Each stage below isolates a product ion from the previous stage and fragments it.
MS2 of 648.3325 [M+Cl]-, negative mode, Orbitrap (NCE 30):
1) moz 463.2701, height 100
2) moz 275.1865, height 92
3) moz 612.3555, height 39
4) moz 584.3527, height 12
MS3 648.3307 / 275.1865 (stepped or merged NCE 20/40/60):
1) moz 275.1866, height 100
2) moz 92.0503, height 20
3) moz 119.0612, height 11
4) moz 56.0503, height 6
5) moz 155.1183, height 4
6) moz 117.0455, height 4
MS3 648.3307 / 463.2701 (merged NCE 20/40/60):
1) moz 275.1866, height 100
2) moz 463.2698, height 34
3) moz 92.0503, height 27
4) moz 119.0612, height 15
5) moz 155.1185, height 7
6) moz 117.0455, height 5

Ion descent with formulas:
C36H47ClN5O4-, minus C21H24ClNO3 gives C15H23N4O-
C36H47ClN5O4-, minus C9H12ClNO gives C27H35N4O3-
{"formula": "C36H47N5O4", "smiles": "CC(C)(C)NC(=O)C1CN(Cc2cccnc2)CCN1CC(O)CC(Cc1ccccc1)C(=O)NC1c2ccccc2CC1O", "name": "indinavir"}
